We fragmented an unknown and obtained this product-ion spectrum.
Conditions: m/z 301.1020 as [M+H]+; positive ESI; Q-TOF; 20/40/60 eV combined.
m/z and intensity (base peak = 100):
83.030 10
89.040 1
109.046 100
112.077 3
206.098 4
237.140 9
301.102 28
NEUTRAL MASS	300.0944
PRECURSOR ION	C13H18FN2O3S+
FRAGMENTS	112.077 C6H10NO+, 109.046 C7H6F+
DIAGNOSTIC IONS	109.046 = fluorobenzyl
FORMULA	C13H17FN2O3S
RDBE	6
GROUPS	lactam; sulfonamide; benzene ring; aryl fluoride
SMILES	CN1CC(NS(=O)(=O)Cc2cccc(F)c2)CCC1=O
